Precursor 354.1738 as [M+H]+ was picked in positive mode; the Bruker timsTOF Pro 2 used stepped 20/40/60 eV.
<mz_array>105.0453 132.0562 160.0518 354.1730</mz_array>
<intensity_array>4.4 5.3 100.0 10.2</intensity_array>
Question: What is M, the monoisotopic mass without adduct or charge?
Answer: 353.1652
Question: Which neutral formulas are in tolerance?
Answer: C20H29Cl2N (-3.3 ppm), C19H20FN5O (+3.8 ppm), C22H19N5 (+7.0 ppm); 44 CHNOPSFCl formulas within 10 ppm
Question: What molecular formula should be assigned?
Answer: C19H20FN5O
Question: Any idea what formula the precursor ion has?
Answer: C19H21FN5O+
Question: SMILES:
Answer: Cc1ccn2ncc(C(=O)N3CCC(Nc4ccccc4F)CC3)c2n1
